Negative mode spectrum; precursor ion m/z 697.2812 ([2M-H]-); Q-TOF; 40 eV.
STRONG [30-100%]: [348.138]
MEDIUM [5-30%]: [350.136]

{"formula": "C19H24ClNO3", "fragments": "348.138 C19H23ClNO3-"}
